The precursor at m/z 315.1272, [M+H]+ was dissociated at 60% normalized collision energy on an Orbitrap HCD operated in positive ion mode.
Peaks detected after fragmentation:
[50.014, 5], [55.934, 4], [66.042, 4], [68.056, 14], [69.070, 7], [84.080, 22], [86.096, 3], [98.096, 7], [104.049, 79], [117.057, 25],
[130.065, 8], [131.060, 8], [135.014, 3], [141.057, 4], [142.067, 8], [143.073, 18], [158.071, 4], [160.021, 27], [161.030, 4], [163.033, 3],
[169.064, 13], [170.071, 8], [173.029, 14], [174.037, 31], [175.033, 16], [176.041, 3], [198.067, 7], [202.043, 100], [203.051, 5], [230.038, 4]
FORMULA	C16H18N4OS
GROUPS	amide, thioether, pyridine, piperidine
SMILES	O=C(CSc1ccc(-c2ccncc2)nn1)N1CCCCC1
